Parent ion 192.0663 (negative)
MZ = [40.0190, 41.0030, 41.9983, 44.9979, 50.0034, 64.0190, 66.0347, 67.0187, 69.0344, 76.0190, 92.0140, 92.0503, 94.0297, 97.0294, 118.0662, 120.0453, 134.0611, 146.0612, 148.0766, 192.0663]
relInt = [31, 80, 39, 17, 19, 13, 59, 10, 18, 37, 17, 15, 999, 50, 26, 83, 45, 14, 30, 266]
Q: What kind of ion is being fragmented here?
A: [M-H]-
Q: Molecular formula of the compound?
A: C10H11NO3
Q: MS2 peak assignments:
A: 148.0766 C9H10NO-, 134.0611 C8H8NO-, 120.0453 C7H6NO-, 94.0297 C5H4NO-, 76.0190 C5H2N-, 41.0030 C2HO-
Q: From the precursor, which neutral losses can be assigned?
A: CO2 (carbon dioxide) to 148.0766
Q: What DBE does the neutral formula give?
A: 6
Q: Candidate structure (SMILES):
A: O=C(O)c1ccnc(C2CCCO2)c1
Q: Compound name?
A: 2-(Oxolan-2-yl)pyridine-4-carboxylic acid
Q: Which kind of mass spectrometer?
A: Orbitrap ID-X, MSn scans merged into one pseudo-MS2
Q: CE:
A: NCE 20/30/40/60 merged
